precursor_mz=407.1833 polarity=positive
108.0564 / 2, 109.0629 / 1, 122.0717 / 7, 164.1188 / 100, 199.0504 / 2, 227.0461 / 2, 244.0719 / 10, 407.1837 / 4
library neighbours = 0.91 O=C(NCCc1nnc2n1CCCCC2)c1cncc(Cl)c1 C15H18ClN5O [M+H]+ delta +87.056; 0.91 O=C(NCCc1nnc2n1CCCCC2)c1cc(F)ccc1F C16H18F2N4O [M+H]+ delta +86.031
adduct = [M+H]+
formula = C21H22N6O3
smiles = o1nc(C)c2c(C(=O)NCCc3nnc4n3CCCCC4)cc(-c3ccco3)nc12
instrument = Bruker timsTOF Pro 2
collision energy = 40 eV
ccs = 205.5
